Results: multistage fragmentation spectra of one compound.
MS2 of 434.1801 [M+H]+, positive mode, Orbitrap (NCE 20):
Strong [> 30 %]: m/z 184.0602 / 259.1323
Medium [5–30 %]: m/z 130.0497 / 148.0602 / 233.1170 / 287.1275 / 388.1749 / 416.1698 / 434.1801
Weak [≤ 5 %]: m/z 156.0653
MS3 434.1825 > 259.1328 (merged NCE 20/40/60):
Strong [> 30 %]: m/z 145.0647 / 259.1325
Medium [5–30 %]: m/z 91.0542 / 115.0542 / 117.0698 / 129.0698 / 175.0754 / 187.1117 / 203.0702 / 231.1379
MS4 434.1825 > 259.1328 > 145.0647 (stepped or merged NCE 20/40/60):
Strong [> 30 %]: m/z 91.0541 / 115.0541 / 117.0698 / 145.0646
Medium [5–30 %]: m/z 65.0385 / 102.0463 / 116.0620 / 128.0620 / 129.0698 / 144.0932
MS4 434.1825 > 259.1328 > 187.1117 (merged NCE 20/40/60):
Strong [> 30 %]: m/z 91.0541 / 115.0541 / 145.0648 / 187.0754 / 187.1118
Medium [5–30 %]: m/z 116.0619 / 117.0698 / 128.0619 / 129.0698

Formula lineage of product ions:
C22H28NO8+ -(C6H9NO5)-> C16H19O3+ -(C6H10O2)-> C10H9O+
C22H28NO8+ -(C6H9NO5)-> C16H19O3+ -(C3H4O2)-> C13H15O+
- What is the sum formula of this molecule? C22H27NO8
- Class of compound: Carboxylic acids and derivatives
- Which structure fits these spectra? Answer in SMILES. CCCCc1cc(=O)oc2c(C)c(OC(C)C(=O)NC(CCC(=O)O)C(=O)O)ccc12
- Common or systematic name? EiM07-16994
